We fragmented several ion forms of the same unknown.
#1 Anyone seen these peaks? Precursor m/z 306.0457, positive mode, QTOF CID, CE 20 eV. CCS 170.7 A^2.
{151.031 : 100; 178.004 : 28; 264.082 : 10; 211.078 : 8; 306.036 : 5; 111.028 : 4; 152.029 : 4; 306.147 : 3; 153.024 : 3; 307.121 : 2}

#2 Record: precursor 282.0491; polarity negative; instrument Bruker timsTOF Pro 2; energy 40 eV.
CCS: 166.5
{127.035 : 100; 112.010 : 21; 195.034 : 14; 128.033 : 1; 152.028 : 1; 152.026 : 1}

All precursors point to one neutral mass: 283.0565 from 306.0457 as [M+Na]+; 283.0564 from 282.0491 as [M-H]-.
Neutral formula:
C10H13N5OS2
Main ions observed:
from the [M-H]- precursor, 127.035 C5H7N2S-; 112.010 C4H4N2S-
2D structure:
CCc1nnc(NC(=O)N(C)Cc2cscn2)s1
